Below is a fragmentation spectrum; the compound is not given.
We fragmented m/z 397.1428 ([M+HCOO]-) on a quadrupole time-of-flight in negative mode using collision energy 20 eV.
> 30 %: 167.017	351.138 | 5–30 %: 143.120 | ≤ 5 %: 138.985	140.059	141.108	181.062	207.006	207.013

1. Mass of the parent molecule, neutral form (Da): 352.1457
2. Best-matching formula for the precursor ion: C18H25N2O6S-
3. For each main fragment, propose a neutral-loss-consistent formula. 351.138 C17H23N2O4S-, 167.017 C8H7O2S-, 143.120 C7H15N2O-, 140.059 C6H8N2O2-, 138.985 C6H3O2S-
4. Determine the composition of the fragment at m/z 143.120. C7H15N2O-
5. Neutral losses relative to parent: CH2O2 (formic acid from the adduct) to 351.138
6. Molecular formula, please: C17H24N2O4S
7. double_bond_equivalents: 7
8. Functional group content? amide; thioether; benzene ring
9. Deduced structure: CCN(CC(=O)NC(C)C)C(=O)CSc1ccc2c(c1)OCCO2
